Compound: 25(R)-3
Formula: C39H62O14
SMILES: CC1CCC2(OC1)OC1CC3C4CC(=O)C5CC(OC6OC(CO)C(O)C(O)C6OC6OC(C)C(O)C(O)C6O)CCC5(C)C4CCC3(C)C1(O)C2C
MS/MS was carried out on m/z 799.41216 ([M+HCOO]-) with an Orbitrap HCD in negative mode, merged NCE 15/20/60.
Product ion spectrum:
[
picco 59.01319 int. 100.0 <C2H3O2->
picco 71.01319 int. 45.0 <C3H3O2->
picco 73.02880 int. 38.2 <C3H5O2->
picco 85.02876 int. 24.4 <C4H5O2->
picco 87.00796 int. 27.4 <C3H3O3->
picco 89.02377 int. 26.7 <C3H5O3->
picco 101.02363 int. 31.4 <C4H5O3->
picco 115.03902 int. 26.2 <C5H7O3->
picco 131.03420 int. 23.2 <C5H7O4->
picco 143.03439 int. 15.3 <C6H7O4->
picco 163.06133 int. 17.2
picco 753.40526 int. 18.0 <C39H61O14->
]
